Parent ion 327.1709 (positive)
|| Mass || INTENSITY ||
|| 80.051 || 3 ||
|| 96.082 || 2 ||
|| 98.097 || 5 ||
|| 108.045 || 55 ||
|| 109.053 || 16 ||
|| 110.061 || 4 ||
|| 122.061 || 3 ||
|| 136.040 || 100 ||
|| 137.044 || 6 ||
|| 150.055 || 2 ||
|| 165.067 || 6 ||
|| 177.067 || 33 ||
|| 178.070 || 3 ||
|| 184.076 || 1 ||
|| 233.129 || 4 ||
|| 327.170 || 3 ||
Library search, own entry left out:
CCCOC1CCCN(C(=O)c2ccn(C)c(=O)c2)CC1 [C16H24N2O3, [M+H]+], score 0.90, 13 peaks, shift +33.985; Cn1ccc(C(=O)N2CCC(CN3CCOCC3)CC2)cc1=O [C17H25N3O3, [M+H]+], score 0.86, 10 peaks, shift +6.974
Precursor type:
[M+H]+
So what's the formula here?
C19H22N2O3
Which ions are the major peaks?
233.129 C13H17N2O2+, 177.067 C9H9N2O2+, 165.067 C8H9N2O2+, 136.040 C7H6NO2+, 110.061 C6H8NO+, 109.053 C6H7NO+, 108.045 C6H6NO+, 98.097 C6H12N+
Structure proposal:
Cc1cc(C(=O)N2CCCC(COc3ccccc3)C2)cc(O)n1
Give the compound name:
6-methyl-4-[3-(phenoxymethyl)piperidine-1-carbonyl]pyridin-2-ol
Instrument:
Bruker timsTOF Pro 2
Which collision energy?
40 eV
Collision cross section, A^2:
175.7
